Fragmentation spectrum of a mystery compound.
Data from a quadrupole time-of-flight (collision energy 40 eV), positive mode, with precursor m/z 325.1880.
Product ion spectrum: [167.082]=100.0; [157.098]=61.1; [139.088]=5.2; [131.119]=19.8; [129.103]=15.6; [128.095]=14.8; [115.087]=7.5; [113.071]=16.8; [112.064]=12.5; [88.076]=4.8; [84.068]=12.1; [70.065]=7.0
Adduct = [M+H]+
Neutral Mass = 324.1798
Precursor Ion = C15H25N4O4+
Fragments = 167.082 C8H11N2O2+; 157.098 C7H13N2O2+; 131.119 C6H15N2O+; 129.103 C6H13N2O+; 128.095 C6H12N2O+; 113.071 C5H9N2O+; 112.064 C5H8N2O+; 84.068 C4H8N2+
Formula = C15H24N4O4
Rdbe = 6
Groups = amide, alcohol, tertiary amine, piperazine
Smiles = CC(C)(C)c1cc(NC(=O)C(=O)N2CCN(CCO)CC2)no1
